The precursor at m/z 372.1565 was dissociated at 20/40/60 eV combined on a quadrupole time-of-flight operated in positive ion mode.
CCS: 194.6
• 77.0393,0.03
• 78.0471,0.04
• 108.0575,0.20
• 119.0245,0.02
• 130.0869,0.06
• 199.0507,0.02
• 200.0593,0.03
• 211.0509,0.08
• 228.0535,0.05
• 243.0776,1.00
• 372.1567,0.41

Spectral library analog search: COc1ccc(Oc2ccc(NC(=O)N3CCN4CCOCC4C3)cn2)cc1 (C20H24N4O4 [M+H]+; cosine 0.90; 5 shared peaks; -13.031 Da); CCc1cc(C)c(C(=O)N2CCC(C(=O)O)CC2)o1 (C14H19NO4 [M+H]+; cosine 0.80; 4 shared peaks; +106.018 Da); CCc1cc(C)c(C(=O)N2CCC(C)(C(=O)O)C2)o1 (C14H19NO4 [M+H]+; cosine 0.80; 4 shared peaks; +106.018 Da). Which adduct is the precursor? [M+H]+. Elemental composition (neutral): C19H21N3O5. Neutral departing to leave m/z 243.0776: C6H11NO2. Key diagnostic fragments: 77.0393 = phenyl. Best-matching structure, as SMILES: COc1ccc(Oc2ccc(NC(=O)N3CCCC(C(=O)O)C3)cn2)cc1.
